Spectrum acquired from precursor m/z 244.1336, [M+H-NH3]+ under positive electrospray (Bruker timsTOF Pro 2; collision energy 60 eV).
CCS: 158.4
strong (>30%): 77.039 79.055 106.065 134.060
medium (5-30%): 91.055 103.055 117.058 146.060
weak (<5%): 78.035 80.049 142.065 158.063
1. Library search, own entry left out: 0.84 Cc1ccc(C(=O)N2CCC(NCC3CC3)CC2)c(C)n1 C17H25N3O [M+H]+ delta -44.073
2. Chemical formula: C15H20N2O2
3. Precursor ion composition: C15H18NO2+
4. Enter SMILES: Cc1cccc(NC(=O)C2CC(C)(C)C2)c1C(N)=O
